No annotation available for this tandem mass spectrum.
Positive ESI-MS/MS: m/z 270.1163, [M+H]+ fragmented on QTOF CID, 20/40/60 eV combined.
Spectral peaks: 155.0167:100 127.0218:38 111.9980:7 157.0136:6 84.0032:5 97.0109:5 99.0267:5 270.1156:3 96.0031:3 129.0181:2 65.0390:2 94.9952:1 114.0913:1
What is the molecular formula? C13H19NO3S. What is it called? methyl 5-{[(2-hydroxycyclohexyl)amino]methyl}thiophene-2-carboxylate. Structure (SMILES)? COC(=O)c1ccc(CNC2CCCCC2O)s1.
